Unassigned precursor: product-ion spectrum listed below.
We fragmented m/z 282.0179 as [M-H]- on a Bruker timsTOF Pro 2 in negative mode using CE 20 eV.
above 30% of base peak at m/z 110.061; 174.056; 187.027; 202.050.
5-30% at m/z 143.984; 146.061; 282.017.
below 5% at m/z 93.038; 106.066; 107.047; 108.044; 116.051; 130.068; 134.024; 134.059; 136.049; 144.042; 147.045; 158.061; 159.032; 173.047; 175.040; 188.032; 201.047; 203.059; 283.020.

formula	C12H10ClNO5
smiles	Cc1oc(CNC(=O)c2ccc(Cl)o2)cc1C(=O)O
name	5-{[(5-chlorofuran-2-yl)formamido]methyl}-2-methylfuran-3-carboxylic acid
